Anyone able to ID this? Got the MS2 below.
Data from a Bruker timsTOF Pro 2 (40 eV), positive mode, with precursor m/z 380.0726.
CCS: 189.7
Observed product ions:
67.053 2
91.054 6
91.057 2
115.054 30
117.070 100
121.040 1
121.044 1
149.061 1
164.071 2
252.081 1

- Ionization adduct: [M+Na]+
- From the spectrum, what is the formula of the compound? C19H16FNO3S
- Assigned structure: O=S(=O)(CC=Cc1ccccc1)Cc1coc(-c2ccc(F)cc2)n1
